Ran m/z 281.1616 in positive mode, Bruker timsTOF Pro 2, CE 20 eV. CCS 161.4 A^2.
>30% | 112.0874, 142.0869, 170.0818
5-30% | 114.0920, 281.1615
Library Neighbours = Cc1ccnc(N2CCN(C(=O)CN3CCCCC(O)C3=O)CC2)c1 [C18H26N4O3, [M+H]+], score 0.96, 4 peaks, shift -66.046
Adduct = [M+H]+
Formula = C13H20N4O3
Precursor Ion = C13H21N4O3+
Fragments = 170.0818 C8H12NO3+; 142.0869 C7H12NO2+; 114.0920 C6H12NO+; 112.0874 C5H10N3+
Smiles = CN(Cc1ncc[nH]1)C(=O)CN1CCCCC(O)C1=O
